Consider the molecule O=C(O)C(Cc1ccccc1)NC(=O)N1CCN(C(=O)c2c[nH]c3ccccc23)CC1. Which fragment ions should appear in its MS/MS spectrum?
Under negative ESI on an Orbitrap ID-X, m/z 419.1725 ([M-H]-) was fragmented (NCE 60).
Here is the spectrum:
41.998 (63) CNO-
91.055 (41)
116.050 (30)
147.044 (44)
190.050 (8) C10H8NO3-
228.113 (100) C13H14N3O-
